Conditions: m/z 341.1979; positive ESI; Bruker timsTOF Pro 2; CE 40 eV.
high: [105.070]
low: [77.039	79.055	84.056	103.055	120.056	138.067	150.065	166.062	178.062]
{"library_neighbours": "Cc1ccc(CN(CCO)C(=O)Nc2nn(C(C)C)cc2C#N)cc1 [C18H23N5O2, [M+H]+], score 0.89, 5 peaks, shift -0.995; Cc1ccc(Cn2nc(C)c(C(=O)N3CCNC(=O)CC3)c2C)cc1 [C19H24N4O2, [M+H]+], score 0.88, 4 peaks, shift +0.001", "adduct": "[M+H]+", "formula": "C19H24N4O2", "fragments": "166.062 C7H8N3O2+, 105.070 C8H9+, 79.055 C6H7+", "diagnostic_ions": "77.039 = phenyl", "smiles": "Cc1ccc(CN2CC(C(=O)Nc3ccnn3C(C)C)CC2=O)cc1"}
